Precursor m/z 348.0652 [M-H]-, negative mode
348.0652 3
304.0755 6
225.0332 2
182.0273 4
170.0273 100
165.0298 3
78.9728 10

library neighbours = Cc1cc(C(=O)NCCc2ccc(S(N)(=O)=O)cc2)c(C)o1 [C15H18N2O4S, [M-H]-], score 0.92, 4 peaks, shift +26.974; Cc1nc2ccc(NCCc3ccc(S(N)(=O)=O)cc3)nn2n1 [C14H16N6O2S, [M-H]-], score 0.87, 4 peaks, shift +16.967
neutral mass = 349.0732
formula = C15H15N3O5S
fragments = 304.0755 C14H14N3O3S-; 182.0273 C8H8NO2S-; 170.0273 C7H8NO2S-; 78.9728 HNO2S-
neutral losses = CO2 (carbon dioxide) to 304.0755
smiles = NS(=O)(=O)c1ccc(CCNC(=O)c2ccnc(C(=O)O)c2)cc1
instrument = Orbitrap ID-X
collision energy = NCE 30%
